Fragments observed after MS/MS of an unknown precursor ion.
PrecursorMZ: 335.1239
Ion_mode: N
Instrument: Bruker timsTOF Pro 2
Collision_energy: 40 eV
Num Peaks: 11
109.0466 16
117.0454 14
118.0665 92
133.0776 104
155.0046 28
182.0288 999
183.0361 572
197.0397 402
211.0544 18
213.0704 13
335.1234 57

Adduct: [M-H]-
Formula: C17H21FN2O2S
Smiles: Cc1ccc(F)cc1CN(C)C(C)c1ccc(S(N)(=O)=O)cc1
